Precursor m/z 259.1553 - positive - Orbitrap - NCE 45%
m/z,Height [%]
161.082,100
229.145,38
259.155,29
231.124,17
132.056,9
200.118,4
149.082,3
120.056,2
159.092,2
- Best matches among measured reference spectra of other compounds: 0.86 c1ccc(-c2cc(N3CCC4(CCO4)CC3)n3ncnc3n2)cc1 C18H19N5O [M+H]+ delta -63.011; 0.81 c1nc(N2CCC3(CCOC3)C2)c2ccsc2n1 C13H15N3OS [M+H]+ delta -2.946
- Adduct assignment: [M+H]+
- What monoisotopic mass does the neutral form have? 258.1481
- Formula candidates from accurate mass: C14H18N4O (-0.1 ppm), C14H26S2 (+1.7 ppm), C11H19FN4O2 (-4.6 ppm); 5 CHNOPSFCl formulas within 5 ppm
- What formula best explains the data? C14H18N4O
- Which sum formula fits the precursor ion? C14H19N4O+
- What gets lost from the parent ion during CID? C2H4 (ethylene) to 231.124; CH2O (formaldehyde) to 229.145
- What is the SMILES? C1CC2(CCO2)CCN1c1nc(C)nc2[nH]ccc12
- Which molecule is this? 7-{2-methyl-7H-pyrrolo[2,3-d]pyrimidin-4-yl}-1-oxa-7-azaspiro[3.5]nonane
